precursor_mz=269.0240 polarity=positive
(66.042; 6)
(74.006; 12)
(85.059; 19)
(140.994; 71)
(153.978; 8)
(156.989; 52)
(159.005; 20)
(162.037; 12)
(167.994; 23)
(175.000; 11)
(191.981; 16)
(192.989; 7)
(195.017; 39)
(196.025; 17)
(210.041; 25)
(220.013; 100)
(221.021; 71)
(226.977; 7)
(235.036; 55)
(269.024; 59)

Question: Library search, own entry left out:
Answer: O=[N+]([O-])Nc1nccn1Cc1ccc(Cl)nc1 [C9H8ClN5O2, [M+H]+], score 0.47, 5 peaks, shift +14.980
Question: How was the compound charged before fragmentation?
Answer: [M+H]+
Question: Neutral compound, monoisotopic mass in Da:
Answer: 268.0163
Question: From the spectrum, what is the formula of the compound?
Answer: C11H12N2S3
Question: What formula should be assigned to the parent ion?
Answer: C11H13N2S3+
Question: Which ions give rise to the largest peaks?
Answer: 226.977 C8H7N2S3+; 221.021 C10H9N2S2+; 220.013 C10H8N2S2+; 192.989 C8H5N2S2+; 191.981 C8H4N2S2+
Question: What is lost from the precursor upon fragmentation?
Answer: CH4S (methanethiol) to 221.021
Question: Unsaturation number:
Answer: 7
Question: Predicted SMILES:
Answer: CSc1nc2sc3c(c2c(=S)[nH]1)CCCC3
Question: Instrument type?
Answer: Orbitrap ID-X
Question: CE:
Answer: NCE 45
